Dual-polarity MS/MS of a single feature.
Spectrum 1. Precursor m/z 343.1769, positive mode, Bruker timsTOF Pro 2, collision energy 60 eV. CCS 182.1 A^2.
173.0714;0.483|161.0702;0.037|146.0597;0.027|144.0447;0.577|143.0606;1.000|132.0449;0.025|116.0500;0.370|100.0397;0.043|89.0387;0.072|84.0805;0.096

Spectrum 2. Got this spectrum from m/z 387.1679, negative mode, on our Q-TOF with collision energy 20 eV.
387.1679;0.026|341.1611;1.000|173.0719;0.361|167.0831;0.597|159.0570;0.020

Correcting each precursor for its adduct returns 342.1696 from 343.1769 as [M+H]+, 342.1697 from 387.1679 as [M+HCOO]-.
Candidate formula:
C18H22N4O3
Write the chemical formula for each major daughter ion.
from the [M+HCOO]- precursor, 341.1611 C18H21N4O3-; 173.0719 C10H9N2O-; 167.0831 C8H11N2O2-
Propose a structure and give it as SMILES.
NC(=O)CC1CCCCN1C(=O)Cn1cnc2c(C)cccc2c1=O
